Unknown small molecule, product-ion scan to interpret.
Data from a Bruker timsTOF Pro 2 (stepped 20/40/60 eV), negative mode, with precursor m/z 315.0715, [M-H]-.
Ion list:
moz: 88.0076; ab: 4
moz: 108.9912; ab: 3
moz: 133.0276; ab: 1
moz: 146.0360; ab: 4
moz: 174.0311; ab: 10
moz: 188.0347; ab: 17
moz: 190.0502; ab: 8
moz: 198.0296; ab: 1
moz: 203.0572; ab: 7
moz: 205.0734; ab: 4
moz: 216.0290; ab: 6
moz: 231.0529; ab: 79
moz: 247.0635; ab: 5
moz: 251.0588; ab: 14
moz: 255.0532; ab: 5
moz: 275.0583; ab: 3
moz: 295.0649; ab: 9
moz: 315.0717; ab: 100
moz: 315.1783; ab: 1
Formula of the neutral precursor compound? C12H11F3N4O3
Elucidated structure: Cn1c(=O)c2cc(NC(=O)CC(F)(F)F)cnc2n(C)c1=O
